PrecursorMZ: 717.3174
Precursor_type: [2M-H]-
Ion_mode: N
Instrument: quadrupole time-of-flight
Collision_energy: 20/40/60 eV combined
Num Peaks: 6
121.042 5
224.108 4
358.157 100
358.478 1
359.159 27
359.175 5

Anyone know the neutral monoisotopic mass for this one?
359.1634
Assigned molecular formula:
C22H21N3O2
The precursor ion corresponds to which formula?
C44H41N6O4-
Give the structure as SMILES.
O=C(c1ccccc1CCc1ccccc1)N1CCc2nc[nH]c(=O)c2C1
Compound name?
6-[2-(2-phenylethyl)benzoyl]-3H,4H,5H,6H,7H,8H-pyrido[4,3-d]pyrimidin-4-one
